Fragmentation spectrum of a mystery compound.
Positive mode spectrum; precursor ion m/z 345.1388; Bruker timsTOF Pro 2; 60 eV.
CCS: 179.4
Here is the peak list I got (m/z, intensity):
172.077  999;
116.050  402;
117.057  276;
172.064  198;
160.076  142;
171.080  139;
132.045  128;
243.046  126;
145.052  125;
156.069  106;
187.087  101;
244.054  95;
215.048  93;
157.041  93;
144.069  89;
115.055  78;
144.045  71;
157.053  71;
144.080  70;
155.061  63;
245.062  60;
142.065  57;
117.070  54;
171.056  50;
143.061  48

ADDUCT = [M+H]+
FORMULA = C17H20N4O2S
SMILES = COc1ccc2c(C)cc3nnc(SCC(=O)NC(C)C)n3c2c1
